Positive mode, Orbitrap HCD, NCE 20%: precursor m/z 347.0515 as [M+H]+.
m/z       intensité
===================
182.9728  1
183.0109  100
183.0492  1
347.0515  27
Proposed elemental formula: C16H14N2O3S2. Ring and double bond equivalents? 11. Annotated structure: Cc1nc2cc(NC(=O)c3ccccc3S(C)(=O)=O)ccc2s1.
